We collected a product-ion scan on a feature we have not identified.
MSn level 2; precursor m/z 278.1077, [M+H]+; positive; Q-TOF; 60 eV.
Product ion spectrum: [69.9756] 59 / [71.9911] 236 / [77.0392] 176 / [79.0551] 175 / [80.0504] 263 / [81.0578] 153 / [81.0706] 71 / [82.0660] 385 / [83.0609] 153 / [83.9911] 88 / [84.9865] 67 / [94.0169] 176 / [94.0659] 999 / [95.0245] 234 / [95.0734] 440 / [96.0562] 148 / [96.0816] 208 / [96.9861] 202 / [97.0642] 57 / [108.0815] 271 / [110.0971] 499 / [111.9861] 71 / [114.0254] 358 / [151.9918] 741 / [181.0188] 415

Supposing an [M+H]+ ion, M works out to 278.1077 - 1.0073 = 277.1004 Da.
My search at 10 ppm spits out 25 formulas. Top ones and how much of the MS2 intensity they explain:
C12H15N5OS +2.5 ppm, 100%
C11H17ClFN3O2 +3.9 ppm, 87%
C10H17FN3O3P +4.6 ppm, 92%
Fragment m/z 69.9756 (C2NS+) is derivable from C12H15N5OS only; C10H17FN3O3P lacks the atoms for it.
With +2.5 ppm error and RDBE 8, C12H15N5OS fits the fragments better than the alternatives.
Proposed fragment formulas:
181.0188 C6H5N4OS+, loss of C6H11N
151.9918 C5H2N3OS+, loss of C7H14N2
110.0971 C7H12N+, loss of C5H4N4OS
95.0734 C6H9N+, loss of C6H7N4OS
94.0659 C6H8N+, loss of C6H8N4OS
Fragment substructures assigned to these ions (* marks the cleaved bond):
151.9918 *c1nnc(-c2ccon2)s1
110.0971 *CC1CCN(C)C1C*
Structure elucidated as CN1CCC2CN(c3nnc(-c4ccon4)s3)CC21; its formula is C12H15N5OS.
